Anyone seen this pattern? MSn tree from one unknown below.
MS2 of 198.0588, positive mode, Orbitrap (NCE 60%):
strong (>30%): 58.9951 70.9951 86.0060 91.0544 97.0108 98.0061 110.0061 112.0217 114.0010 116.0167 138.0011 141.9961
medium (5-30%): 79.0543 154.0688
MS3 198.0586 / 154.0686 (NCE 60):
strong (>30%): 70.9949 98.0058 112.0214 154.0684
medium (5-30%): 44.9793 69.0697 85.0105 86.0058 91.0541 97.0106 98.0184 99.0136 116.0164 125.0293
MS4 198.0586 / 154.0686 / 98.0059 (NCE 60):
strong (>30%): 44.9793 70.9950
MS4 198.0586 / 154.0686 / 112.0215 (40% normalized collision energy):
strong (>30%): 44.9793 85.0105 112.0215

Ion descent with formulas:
C9H12NO2S+, minus CO2 gives C8H12NS+, minus C4H8 gives C4H4NS+
C9H12NO2S+, minus CO2 gives C8H12NS+, minus C3H6 gives C5H6NS+
Question: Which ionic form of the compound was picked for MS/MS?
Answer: [M+H]+
Question: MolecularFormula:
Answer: C9H11NO2S
Question: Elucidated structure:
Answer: O=C(O)c1scnc1C1CCCC1
